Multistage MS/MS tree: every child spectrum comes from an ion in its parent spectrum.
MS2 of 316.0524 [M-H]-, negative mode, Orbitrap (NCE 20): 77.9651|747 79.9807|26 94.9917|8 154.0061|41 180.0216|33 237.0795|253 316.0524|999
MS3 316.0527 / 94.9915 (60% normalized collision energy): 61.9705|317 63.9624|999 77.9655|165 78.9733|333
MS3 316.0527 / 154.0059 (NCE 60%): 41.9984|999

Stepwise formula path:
C12H15ClN3O3S-, minus C12H12ClNO gives H3N2O2S-
C12H15ClN3O3S-, minus C5H10N2O2S gives C7H5ClNO-
Formula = C12H16ClN3O3S
Smiles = NS(=O)(=O)N1CCCN(C(=O)c2ccc(Cl)cc2)CC1
